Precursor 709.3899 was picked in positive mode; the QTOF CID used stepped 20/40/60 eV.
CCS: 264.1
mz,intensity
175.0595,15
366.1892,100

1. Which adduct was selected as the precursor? [2M+Na]+
2. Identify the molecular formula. C18H25N5O2
3. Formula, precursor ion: C36H50N10NaO4+
4. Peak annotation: 366.1892 C18H25N5NaO2+, 175.0595 C6H8N4NaO+
5. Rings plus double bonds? 9
6. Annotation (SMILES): CCn1cnnc1CNC(=O)N1CCOC(CCc2ccccc2)C1
